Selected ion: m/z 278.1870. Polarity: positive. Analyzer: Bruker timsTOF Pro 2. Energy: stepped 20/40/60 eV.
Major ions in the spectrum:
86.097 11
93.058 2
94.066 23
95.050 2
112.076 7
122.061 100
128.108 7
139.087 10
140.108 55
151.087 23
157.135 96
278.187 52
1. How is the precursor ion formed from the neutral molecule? [M+H]+
2. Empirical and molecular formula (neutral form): C15H23N3O2
3. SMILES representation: Cc1ccc(O)c(CNCCC(=O)N2CCCCC2)n1
4. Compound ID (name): 3-{[(3-hydroxy-6-methylpyridin-2-yl)methyl]amino}-1-(piperidin-1-yl)propan-1-one
